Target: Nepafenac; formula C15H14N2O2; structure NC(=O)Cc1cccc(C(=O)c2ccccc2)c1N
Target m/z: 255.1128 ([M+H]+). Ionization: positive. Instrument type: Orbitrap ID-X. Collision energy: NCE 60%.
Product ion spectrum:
mz <- c(210.0911, 195.0677, 167.0728, 150.0548, 132.0442, 105.0334, 104.0493, 95.0490)
intensity <- c(78, 62, 29, 74, 93, 100, 55, 84)
ann <- c("C14H12NO+", "C13H9NO+", "C12H9N+", NA, "C8H6NO+", "C7H5O+", "C7H6N+", NA)
